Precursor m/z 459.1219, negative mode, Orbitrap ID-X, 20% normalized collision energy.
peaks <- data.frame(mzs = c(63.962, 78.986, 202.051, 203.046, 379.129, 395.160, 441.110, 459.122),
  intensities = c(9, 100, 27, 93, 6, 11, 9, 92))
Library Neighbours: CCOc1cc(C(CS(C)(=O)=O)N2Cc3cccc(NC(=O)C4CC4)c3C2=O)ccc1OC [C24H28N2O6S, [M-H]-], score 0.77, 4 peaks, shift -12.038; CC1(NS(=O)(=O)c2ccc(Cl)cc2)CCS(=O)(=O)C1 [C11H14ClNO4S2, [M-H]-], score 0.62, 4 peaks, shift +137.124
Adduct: [M-H]-
Formula: C22H24N2O7S
Class: Isoindolines
Groups: amide; imide; sulfone; methoxy; benzene ring
Name: Apremilast
Smiles: CCOc1cc(C(CS(C)(=O)=O)N2C(=O)c3cccc(NC(C)=O)c3C2=O)ccc1OC
